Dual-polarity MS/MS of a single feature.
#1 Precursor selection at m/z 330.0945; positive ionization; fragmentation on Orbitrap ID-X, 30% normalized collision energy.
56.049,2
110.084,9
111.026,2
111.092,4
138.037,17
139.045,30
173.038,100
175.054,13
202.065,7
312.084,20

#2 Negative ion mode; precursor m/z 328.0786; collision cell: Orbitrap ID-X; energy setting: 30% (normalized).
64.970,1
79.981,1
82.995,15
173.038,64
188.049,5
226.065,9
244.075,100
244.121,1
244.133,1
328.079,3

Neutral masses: 329.0872 from 330.0945 as [M+H]+; 329.0859 from 328.0786 as [M-H]-.
Formula: C13H19N3O3S2
Fragments: from the [M+H]+ precursor, 312.084 C13H18N3O2S2+; 175.054 C6H11N2O2S+; 173.038 C6H9N2O2S+; 139.045 C7H9NS+; 138.037 C7H8NS+
Smiles: Cc1nn(C)c(C)c1S(=O)(=O)NCC(C)(O)c1cccs1
